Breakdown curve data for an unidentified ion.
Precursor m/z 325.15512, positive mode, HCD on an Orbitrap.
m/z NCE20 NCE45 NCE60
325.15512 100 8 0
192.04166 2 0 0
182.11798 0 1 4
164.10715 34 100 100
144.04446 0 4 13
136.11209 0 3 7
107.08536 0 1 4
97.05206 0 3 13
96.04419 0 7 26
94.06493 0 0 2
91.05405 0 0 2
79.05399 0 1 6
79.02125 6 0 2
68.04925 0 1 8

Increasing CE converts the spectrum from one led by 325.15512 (C19H21N2O3+) to one led by 164.10715 (C10H14NO+).
Fragmented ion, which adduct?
[M+H]+
Based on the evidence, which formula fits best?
C19H20N2O3
What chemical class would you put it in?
Organoheterocyclic compounds > Indoles and derivatives > Indolecarboxylic acids and derivatives
What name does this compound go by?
dolasetron
Resolved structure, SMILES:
O=C(OC1CC2CC3CC(C1)N2CC3=O)c1c[nH]c2ccccc12
